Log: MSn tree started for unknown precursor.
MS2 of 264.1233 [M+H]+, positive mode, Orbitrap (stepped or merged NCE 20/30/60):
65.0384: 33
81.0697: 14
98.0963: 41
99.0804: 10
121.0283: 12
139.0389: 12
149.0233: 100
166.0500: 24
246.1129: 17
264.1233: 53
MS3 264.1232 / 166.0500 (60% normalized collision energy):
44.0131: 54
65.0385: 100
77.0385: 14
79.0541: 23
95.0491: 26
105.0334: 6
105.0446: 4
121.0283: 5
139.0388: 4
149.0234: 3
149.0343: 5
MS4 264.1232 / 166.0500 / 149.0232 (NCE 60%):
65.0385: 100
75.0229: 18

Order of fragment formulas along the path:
C14H18NO4+, minus C6H10O gives C8H8NO3+, minus H3N gives C8H5O3+
Q: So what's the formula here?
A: C14H17NO4
Q: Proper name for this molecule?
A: 4-[(2,2-dimethyloxolan-3-yl)carbamoyl]benzoic acid
Q: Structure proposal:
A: CC1(C)OCCC1NC(=O)c1ccc(C(=O)O)cc1
